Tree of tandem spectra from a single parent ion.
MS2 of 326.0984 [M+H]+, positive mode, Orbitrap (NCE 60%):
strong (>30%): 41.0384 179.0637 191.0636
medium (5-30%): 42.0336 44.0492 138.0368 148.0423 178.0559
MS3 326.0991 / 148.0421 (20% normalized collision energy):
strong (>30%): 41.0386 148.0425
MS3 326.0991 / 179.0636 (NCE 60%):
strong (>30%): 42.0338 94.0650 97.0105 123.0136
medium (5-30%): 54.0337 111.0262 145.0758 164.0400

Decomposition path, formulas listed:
C14H20N3O2S2+, minus C9H10N2S gives C5H10NO2S+
C14H20N3O2S2+, minus C5H9NO2S gives C9H11N2S+
Question: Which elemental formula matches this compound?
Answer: C14H19N3O2S2
Question: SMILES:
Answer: Cc1nn(CCNS(=O)(=O)C2CC2)c(C)c1-c1cccs1
